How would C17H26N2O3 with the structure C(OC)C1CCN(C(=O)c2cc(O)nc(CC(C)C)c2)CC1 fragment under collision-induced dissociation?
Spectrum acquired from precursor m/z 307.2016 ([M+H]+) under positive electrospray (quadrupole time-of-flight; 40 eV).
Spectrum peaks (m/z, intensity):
94.029(95%)
96.081(17%)
107.086(18%)
108.045(15%)
150.092(31%)
152.107(23%)
178.087(100%)
307.202(14%)
CCS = 184.3
